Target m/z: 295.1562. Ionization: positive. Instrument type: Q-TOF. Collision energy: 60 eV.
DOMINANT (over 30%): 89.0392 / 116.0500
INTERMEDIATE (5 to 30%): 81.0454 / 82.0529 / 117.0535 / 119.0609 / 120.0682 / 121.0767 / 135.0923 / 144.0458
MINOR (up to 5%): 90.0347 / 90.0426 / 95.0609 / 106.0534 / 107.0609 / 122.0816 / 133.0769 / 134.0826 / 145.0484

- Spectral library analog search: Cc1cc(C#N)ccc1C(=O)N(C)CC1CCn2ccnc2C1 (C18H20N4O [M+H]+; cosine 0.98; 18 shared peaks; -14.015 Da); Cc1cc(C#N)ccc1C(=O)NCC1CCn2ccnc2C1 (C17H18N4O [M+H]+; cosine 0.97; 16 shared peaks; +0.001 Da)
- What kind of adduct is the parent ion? [M+H]+
- Determine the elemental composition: C17H18N4O
- Fragment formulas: 121.0767 C7H9N2+, 116.0500 C8H6N+, 89.0392 C7H5+
- Which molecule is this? 4-cyano-N-({5H,6H,7H,8H-imidazo[1,2-a]pyridin-6-yl}methyl)-2-methylbenzamide
- Structure, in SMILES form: Cc1cc(C#N)ccc1C(=O)NCC1CCc2nccn2C1
